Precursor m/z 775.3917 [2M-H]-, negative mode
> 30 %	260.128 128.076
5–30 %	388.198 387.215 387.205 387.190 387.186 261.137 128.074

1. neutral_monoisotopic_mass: 388.1998
2. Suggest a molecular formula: C21H28N2O5
3. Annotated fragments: 260.128 C15H18NO3-; 128.074 C6H10NO2-
4. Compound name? 2-{4-[1-(3-phenylpropanoyl)piperidine-4-carbonyl]morpholin-2-yl}acetic acid
5. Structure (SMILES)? O=C(O)CC1CN(C(=O)C2CCN(C(=O)CCc3ccccc3)CC2)CCO1
6. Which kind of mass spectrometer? Bruker timsTOF Pro 2
7. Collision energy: 60 eV
8. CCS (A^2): 275.8
